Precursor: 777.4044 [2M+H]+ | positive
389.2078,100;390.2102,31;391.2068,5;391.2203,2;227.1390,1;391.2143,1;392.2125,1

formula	C21H28N2O5
smiles	CCOc1cccc2cc(C(C)NC(=O)N3CCOC4(CCOCC4)C3)oc12
name	N-[1-(7-ethoxy-1-benzofuran-2-yl)ethyl]-1,9-dioxa-4-azaspiro[5.5]undecane-4-carboxamide
instrument	Bruker timsTOF Pro 2
collision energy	20 eV
ccs	272.8
